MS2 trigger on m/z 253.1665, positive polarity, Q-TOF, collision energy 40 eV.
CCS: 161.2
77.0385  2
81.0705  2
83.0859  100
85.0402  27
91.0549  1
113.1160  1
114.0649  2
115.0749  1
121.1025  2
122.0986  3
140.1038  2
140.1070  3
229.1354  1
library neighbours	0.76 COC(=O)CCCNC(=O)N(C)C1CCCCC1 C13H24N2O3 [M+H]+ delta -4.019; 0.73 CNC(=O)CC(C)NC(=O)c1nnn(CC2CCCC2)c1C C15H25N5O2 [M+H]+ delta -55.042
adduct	[M+H]+
neutral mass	252.1586
formula	C12H20N4O2
fragments	140.1070 C8H14NO+; 85.0402 C3H5N2O+; 83.0859 C6H11+
smiles	Cc1noc(CNC(=O)N(C)C2CCCCC2)n1
